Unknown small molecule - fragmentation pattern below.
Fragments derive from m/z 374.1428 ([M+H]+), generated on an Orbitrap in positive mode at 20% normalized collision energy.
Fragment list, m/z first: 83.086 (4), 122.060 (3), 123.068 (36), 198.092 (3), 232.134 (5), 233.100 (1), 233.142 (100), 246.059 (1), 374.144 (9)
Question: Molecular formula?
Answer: C20H23NO4S
Question: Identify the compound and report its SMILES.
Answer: O=S(=O)(c1ccccc1)N(C(=O)C1CCCCC1)c1ccc(OC)cc1
